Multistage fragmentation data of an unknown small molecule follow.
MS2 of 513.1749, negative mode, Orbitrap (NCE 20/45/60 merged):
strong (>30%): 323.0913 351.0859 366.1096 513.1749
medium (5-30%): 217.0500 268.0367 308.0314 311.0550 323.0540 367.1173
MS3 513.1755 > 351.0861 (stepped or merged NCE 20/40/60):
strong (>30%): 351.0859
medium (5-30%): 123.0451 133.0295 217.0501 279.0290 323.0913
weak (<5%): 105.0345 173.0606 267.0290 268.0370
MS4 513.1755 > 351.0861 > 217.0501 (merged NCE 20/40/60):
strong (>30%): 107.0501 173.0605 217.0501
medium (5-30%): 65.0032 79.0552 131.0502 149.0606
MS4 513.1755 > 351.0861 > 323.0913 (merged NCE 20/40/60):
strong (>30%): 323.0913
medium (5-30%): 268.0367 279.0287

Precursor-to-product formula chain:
C27H29O10- -(C7H14O4)-> C20H15O6- -(CO)-> C19H15O5-
Adduct	[M-H]-
Formula	C27H30O10
Smiles	COc1ccc(-c2oc3c(CC=C(C)C)c(O)cc(O)c3c(=O)c2OC2OC(C)C(O)C(O)C2O)cc1
Name	Baohuoside I
Main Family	Berberidaceae
